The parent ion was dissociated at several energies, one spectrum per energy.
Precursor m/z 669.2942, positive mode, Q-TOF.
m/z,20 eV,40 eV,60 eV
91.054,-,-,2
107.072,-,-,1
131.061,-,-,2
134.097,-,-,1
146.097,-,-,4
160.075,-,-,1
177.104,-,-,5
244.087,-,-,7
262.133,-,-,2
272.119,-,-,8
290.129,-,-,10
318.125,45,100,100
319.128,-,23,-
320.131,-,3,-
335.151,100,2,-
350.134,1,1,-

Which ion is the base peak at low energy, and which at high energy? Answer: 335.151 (C19H19N4O2+) and 318.125 (C19H16N3O2+), respectively.
{"adduct": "[2M+H]+", "fragments": "335.151 C19H19N4O2+; 318.125 C19H16N3O2+", "formula": "C19H18N4O2", "smiles": "Cc1ccc(C(N)=O)cc1NC1CCN(c2ccc(C#N)cc2)C1=O"}
